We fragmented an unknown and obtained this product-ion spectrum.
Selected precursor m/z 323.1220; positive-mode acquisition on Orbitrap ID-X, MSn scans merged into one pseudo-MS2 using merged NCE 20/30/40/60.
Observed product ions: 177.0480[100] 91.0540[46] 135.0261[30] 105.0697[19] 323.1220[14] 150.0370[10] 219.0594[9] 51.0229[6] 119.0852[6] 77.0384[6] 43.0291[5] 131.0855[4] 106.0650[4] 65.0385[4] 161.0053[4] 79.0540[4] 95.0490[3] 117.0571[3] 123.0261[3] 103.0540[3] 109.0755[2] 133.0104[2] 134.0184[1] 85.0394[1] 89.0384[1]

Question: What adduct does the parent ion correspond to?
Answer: [M+H]+
Question: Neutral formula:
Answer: C19H18N2OS
Question: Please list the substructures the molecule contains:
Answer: amide, benzene ring, thiophene
Question: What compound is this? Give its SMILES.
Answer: c1ccc2scc(C(=O)NN=CCC(C)c3ccccc3)c2c1
